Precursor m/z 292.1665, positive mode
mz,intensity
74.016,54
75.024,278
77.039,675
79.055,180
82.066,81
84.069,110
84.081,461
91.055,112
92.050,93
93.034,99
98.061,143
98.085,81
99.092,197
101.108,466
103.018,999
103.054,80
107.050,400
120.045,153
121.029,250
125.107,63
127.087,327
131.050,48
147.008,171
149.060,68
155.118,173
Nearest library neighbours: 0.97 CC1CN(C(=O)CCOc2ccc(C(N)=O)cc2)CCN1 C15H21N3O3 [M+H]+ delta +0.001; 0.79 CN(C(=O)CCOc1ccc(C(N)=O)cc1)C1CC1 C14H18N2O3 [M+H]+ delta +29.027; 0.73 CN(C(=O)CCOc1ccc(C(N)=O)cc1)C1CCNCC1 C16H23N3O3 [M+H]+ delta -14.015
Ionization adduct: [M+H]+
Formula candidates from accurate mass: C15H21N3O3 (+3.2 ppm), C13H23F2N3S (+3.9 ppm), C9H22N7O2P (+6.7 ppm); 15 CHNOPSFCl formulas within 10 ppm
Best-fit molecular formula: C15H21N3O3
Which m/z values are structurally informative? 77.039 = phenyl
Functional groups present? amide; secondary amine; benzene ring; piperazine
Propose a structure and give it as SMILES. CC1CNCCN1C(=O)CCOc1ccc(C(N)=O)cc1
Which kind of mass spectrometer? Bruker timsTOF Pro 2
Which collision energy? 60 eV
CCS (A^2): 159.9
